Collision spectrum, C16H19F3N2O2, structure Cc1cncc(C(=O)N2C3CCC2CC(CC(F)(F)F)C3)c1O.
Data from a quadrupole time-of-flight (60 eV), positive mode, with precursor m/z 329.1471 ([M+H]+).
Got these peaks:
Intense: [92.0502; 108.0449 [C6H6NO+]; 136.0401 [C7H6NO2+]; 177.0896 [C9H12F3+]; 194.1162 [C9H15F3N+]]
Moderate: [80.0504; 93.0705; 113.0770; 137.0768; 138.0537; 149.0581 [C7H8F3+]]
Faint: [91.0555; 123.0424 [C5H6F3+]; 129.0522; 135.0591; 157.0829]
